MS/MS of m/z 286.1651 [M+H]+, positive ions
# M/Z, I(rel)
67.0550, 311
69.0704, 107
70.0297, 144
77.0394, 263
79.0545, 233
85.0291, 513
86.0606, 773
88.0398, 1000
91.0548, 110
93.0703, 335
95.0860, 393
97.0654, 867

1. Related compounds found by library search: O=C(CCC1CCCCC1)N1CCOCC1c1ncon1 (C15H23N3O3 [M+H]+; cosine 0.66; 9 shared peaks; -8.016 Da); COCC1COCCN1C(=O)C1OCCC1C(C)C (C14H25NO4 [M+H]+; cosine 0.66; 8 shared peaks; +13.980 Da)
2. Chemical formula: C14H23NO5
3. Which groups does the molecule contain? carboxylic acid, amide, morpholine
4. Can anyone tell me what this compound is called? 2-[4-(2,4,5-trimethyloxolane-3-carbonyl)morpholin-2-yl]acetic acid
5. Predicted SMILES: CC1OC(C)C(C(=O)N2CCOC(CC(=O)O)C2)C1C
6. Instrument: Bruker timsTOF Pro 2
7. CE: 60 eV
8. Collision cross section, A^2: 163.2
